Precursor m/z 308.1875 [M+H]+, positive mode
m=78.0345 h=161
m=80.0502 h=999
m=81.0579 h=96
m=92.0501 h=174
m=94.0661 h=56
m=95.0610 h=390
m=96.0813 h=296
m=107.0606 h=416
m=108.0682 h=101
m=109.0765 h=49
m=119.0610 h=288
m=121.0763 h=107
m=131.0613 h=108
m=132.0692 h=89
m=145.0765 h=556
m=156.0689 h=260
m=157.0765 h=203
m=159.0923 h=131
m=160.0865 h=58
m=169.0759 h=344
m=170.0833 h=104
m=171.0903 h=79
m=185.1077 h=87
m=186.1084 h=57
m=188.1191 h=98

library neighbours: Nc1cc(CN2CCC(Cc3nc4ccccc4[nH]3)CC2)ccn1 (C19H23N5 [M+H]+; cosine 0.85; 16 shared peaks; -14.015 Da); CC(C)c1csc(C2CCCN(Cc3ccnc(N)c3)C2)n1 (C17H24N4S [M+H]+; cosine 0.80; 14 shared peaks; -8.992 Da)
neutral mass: 307.1797
formula: C18H21N5
groups: tertiary amine, benzene ring, pyridine, piperidine, imidazole
smiles: Nc1cc(CN2CCC(c3nc4ccccc4[nH]3)CC2)ccn1
instrument: Bruker timsTOF Pro 2
collision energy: 60 eV
ccs: 175.0
